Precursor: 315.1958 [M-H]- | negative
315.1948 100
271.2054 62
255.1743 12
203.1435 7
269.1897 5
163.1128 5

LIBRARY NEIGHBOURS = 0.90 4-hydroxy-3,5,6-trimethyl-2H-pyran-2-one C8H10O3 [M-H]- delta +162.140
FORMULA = C20H28O3
FRAGMENTS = 271.2054 C19H27O-, 269.1897 C19H25O-, 255.1743 C18H23O-, 203.1435 C14H19O-, 163.1128 C11H15O-
CLASS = Prenol lipids / Diterpenoids
SMILES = C=CC1(C)CC2CCC3C(C)(C(=O)O)CCCC3(C)C2=CC1=O
INSTRUMENT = Orbitrap ID-X, MSn scans merged into one pseudo-MS2
COLLISION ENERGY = stepped or merged NCE 20/40/45/60
